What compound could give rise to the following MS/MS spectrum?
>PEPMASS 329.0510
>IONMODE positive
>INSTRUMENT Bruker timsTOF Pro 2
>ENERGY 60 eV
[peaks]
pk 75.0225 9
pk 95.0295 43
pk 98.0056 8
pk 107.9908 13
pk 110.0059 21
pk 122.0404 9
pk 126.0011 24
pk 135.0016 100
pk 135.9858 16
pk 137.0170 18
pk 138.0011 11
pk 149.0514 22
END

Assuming [M+H]+, what neutral mass results? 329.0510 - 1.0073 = 328.0437 Da.
We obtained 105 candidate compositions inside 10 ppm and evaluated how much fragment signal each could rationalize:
C10H12F4N4S2 -0.7 ppm, 100%
C9H8F4N4O5 +2.0 ppm, 100%
C15H9FN4O2S +2.1 ppm, 100%
No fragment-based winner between C15H9FN4O2S and C10H12F4N4S2; C15H9FN4O2S is assigned (+2.1 ppm, RDBE 13).
Peak-by-peak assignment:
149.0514 C8H6FN2+, loss of C7H4N2O2S
137.0170 C6H5N2S+, loss of C9H5FN2O2
135.0016 C6H3N2S+, loss of C9H7FN2O2
95.0295 C6H4F+, loss of C9H6N4O2S
75.0225 C6H3+, loss of C9H7FN4O2S
Parts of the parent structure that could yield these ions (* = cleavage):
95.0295 *c1ccc(F)cc1
75.0225 *c1ccc(*)cc1
Formula C15H9FN4O2S - structure O=c1c2ccsc2ncn1Cc1nc(-c2ccc(F)cc2)no1.
